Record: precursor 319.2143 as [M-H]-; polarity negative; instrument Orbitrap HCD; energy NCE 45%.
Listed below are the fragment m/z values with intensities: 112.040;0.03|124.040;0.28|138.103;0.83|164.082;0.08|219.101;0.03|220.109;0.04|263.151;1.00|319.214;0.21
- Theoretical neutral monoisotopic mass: 320.2212
- Assign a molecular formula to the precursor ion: C17H27N4O2-
- Key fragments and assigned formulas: 263.151 C13H19N4O2-; 138.103 C7H12N3-; 124.040 C6H6NO2-
- Best-fit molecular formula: C17H28N4O2
- Substructure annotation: amide; lactam; pyrazole
- Identify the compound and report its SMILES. CN1CC(C(=O)Nc2cc(C(C)(C)C)nn2C(C)(C)C)CC1=O
